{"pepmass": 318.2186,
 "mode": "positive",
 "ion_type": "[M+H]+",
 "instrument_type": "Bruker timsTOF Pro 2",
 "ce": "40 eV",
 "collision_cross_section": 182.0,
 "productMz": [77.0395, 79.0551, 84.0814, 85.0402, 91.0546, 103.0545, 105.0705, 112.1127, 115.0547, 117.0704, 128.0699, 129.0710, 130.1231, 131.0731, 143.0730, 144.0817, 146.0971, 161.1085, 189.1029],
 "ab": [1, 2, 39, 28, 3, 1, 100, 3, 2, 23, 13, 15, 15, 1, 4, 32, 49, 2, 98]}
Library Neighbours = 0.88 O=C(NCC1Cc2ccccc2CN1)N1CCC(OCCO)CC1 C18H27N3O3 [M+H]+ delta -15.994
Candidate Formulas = C11H27N9S (+1.0 ppm), C18H27N3O2 (+3.1 ppm), C8H25F2N9O2 (+4.4 ppm), C15H31N3O2S (-7.5 ppm); 13 CHNOPSFCl formulas within 10 ppm
Formula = C18H27N3O2
Rdbe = 7
Groups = secondary amine; urea; benzene ring; piperidine
Smiles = CCOC1CCN(C(=O)NCC2Cc3ccccc3CN2)CC1
